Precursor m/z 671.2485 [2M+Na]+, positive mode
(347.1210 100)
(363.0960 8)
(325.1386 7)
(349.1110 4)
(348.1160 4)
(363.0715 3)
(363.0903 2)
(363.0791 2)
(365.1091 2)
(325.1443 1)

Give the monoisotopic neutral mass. 324.1308
Formula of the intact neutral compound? C16H21FN2O2S
Annotated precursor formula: C32H42F2N4NaO4S2+
Instrument: Bruker timsTOF Pro 2
CE: 20 eV
CCS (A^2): 244.9
